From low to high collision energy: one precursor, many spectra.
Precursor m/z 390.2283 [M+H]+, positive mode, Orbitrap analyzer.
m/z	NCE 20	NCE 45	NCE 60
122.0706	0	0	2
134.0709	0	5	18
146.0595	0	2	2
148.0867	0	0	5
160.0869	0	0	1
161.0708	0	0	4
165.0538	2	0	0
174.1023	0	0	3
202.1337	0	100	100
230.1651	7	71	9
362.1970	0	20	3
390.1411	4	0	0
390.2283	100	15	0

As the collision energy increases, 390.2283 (C23H28N5O+) gives way to 202.1337 (C12H16N3+) as the dominant ion.
1. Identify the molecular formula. C23H27N5O
2. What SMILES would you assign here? Cc1nc2ccccc2c(=O)n1CC1CCN(c2cc(C3CCC3)ncn2)CC1
